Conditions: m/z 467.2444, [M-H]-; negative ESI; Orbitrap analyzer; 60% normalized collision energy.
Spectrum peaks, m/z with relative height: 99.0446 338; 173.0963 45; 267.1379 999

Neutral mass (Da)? 468.2512. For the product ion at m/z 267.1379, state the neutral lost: C10H16O4. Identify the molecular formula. C28H36O6. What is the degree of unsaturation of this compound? 11. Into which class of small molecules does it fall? Diphenylmethanes. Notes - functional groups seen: carboxylic acid, benzene ring. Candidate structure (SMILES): C1CCCC(c2ccc(OC(C)(CC)C(=O)O)cc2)(c2ccc(OC(C)(CC)C(=O)O)cc2)C1. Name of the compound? clinofibrate.
